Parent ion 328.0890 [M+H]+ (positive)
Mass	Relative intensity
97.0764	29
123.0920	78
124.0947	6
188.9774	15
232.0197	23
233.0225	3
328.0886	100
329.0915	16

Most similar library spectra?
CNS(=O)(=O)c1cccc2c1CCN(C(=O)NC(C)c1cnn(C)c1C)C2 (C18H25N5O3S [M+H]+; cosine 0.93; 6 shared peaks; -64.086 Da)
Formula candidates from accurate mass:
C10H16F6NO2P (-1.7 ppm), C14H18ClN3O2S (+2.7 ppm), C11H16ClF2N3O4 (+6.1 ppm), C10H16F2N3O5P (+6.6 ppm), C13H7F2N9 (+7.6 ppm); 72 CHNOPSFCl formulas within 10 ppm
What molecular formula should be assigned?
C14H18ClN3O2S
Molecular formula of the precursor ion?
C14H19ClN3O2S+
Rings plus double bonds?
7
Annotated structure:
Cc1ccc(S(=O)(=O)NC(C)c2cn(C)nc2C)cc1Cl
MS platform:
Bruker timsTOF Pro 2
Which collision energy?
20 eV
CCS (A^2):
176.2
